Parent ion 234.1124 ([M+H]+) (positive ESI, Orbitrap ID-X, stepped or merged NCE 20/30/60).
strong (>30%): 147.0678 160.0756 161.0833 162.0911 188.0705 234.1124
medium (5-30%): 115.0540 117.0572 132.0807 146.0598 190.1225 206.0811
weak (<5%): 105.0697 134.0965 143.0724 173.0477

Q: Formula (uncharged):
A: C13H15NO3
Q: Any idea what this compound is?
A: Mecarbinate
Q: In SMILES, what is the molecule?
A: CCOC(=O)c1c(C)n(C)c2ccc(O)cc12
